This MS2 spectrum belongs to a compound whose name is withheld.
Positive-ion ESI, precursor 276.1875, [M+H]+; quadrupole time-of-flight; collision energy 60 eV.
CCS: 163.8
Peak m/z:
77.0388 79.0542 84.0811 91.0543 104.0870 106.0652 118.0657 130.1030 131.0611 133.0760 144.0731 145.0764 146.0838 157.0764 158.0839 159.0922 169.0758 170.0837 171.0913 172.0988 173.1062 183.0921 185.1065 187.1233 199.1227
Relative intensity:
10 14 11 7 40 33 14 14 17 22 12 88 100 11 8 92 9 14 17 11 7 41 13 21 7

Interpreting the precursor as [M+H]+ gives M = 276.1875 - 1.0073, i.e. 275.1802 Da.
Accurate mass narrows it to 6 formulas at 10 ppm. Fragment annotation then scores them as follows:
C16H22FN3 +1.6 ppm, 90%
C13H23F2N3O -2.5 ppm, 14%
C6H20F3N9 +3.1 ppm, 39%
C15H27ClFN -5.0 ppm, 46%
C8H21N9O2 -5.8 ppm, 6%
The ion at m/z 171.0913 discriminates the candidates: C16H22FN3 gives C11H11N2+, while C15H27ClFN offers no subformula.
C16H22FN3 was retained as the molecular formula: +1.6 ppm, RDBE 7, best fragment agreement.
Peak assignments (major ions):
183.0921 C12H11N2+, loss of C4H12FN
159.0922 C10H11N2+, loss of C6H12FN
146.0838 C9H10N2+, loss of C7H13FN
145.0764 C9H9N2+, loss of C7H14FN
104.0870 C5H11FN+, loss of C11H12N2
Fragments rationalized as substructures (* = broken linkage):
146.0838 *C(*)c1nc2cc(C)ccc2[nH]1
145.0764 *C(*)c1nc2cc(C)ccc2[nH]1
The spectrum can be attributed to 2-[1-(3-fluoropropyl)piperidin-3-yl]-5-methyl-1H-1,3-benzodiazole, C16H22FN3, Cc1ccc2[nH]c(C3CCCN(CCCF)C3)nc2c1.
